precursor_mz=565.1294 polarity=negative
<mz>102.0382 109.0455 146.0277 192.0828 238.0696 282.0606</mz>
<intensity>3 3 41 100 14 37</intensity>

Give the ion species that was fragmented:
[2M-H]-
State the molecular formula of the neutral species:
C13H14FNO3S
Formula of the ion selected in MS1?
C26H27F2N2O6S2-
Major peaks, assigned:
282.0606 C13H13FNO3S-; 192.0828 C11H11FNO-; 146.0277 C5H8NO2S-; 109.0455 C7H6F-
Which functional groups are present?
carboxylic acid, amide, thioether, benzene ring, aryl fluoride
SMILES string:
c1cc(CC(=O)NC2(C(=O)O)CCSC2)ccc1F
Instrument:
Bruker timsTOF Pro 2
CE:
40 eV
CCS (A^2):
242.2
